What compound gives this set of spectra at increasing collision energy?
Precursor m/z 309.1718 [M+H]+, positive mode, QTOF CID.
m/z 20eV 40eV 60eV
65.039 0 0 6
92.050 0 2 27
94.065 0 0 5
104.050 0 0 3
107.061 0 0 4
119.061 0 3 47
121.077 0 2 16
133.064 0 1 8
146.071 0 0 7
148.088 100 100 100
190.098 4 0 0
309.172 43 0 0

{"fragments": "148.088 C8H10N3+; 121.077 C7H9N2+; 119.061 C7H7N2+; 92.050 C6H6N+", "formula": "C18H20N4O", "smiles": "O=C(CCN1CCc2cncnc2C1)N1CCc2ccccc21"}
